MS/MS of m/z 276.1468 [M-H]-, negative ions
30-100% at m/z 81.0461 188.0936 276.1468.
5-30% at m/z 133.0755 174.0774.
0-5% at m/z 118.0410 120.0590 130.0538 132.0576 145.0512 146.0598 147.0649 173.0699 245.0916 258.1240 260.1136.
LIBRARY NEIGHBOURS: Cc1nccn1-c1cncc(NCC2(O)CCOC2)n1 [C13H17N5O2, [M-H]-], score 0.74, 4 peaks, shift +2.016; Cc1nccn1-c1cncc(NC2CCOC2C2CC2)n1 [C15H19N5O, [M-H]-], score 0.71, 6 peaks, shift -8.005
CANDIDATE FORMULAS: C13H19N5O2 (+0.7 ppm), C13H27NOS2 (+2.4 ppm), C12H23NO6 (+5.6 ppm); 9 CHNOPSFCl formulas within 10 ppm
FORMULA: C13H19N5O2
FRAGMENTS: 188.0936 C9H10N5-; 174.0774 C8H8N5-; 81.0461 C4H5N2-
SMILES: COCC(C)(O)CNc1ccc(-n2ccc(C)n2)nn1
INSTRUMENT: Bruker timsTOF Pro 2
COLLISION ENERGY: 20/40/60 eV combined
CCS: 171.8
